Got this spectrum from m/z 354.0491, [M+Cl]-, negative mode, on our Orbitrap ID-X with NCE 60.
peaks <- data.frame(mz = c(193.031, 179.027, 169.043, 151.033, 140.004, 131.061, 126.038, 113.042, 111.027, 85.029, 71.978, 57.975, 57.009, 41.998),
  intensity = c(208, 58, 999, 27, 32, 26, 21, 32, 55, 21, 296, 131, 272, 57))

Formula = C15H17N3OS2
Fragments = 71.978 CN2S-; 57.975 CNS-; 57.009 CHN2O-
Diagnostic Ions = 41.998 = cyanate
Rdbe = 9
Smiles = CCc1cc(C(=O)NNC(=S)NCc2ccccc2)cs1
